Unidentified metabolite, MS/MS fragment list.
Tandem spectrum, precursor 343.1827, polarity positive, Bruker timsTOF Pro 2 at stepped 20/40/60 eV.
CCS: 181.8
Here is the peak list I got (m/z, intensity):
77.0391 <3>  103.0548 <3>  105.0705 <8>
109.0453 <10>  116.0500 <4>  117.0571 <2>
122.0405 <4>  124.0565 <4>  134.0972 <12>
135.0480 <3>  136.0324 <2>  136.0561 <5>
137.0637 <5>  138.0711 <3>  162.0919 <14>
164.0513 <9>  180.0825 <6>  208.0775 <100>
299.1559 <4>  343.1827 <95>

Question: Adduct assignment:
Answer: [M+H]+
Question: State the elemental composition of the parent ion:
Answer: C20H24FN2O2+
Question: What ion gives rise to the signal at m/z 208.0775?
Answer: C11H11FNO2+
Question: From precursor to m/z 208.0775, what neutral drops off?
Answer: C9H13N
Question: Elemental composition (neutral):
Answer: C20H23FN2O2
Question: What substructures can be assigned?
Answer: amide; aniline nitrogen; benzene ring; morpholine; aryl fluoride
Question: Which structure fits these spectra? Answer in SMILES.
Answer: Cc1cccc(N(C)C(=O)c2ccc(N3CCOCC3)c(F)c2)c1C
